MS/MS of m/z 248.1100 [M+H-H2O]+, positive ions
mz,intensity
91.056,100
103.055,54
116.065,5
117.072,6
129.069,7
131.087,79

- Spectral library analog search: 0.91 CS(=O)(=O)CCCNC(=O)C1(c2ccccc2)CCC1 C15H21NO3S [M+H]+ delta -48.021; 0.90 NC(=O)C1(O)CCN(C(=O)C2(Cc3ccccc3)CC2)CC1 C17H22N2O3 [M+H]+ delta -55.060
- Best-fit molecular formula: C14H19NO2S
- Which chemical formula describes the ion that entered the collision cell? C14H18NOS+
- Assign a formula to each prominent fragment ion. 131.087 C10H11+, 129.069 C10H9+, 103.055 C8H7+, 91.056 C7H7+
- Give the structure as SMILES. CS(=O)CCNC(=O)C1(c2ccccc2)CCC1
- Instrument: Bruker timsTOF Pro 2
- Collision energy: 40 eV
- CCS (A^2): 154.6
